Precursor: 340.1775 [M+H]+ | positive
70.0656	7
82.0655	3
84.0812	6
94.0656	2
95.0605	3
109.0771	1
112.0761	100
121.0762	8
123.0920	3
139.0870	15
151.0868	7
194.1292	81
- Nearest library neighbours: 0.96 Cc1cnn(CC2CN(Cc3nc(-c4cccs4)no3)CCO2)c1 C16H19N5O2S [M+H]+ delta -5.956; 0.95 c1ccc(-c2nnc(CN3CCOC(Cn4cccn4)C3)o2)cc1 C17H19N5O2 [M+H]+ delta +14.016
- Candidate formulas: C15H22FN5O3 (-1.3 ppm), C18H21N5O2 (+2.1 ppm), C15H25ClF3N3 (+3.9 ppm), C10H25N7O4S (+4.0 ppm), C13H27FN3O4P (-6.2 ppm); 33 CHNOPSFCl formulas within 10 ppm
- Candidate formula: C18H21N5O2
- Formula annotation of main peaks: 194.1292 C10H16N3O+; 151.0868 C8H11N2O+; 139.0870 C7H11N2O+; 123.0920 C7H11N2+; 121.0762 C7H9N2+; 112.0761 C6H10NO+; 84.0812 C5H10N+; 70.0656 C4H8N+
- Which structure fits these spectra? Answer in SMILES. Cc1cnn(CC2CN(Cc3nnc(-c4ccccc4)o3)CCO2)c1
- Instrument: Bruker timsTOF Pro 2
- Which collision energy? 40 eV
- Collision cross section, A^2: 181.2
